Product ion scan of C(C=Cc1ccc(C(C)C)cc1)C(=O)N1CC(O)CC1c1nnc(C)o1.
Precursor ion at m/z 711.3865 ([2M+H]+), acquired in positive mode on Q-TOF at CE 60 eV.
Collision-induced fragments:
- over 30%: 86.0616 170.0933
- 5 to 30%: 68.0508 85.0386 117.0712 146.0707 159.1148 168.0796
Ion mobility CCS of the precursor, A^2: 264.4
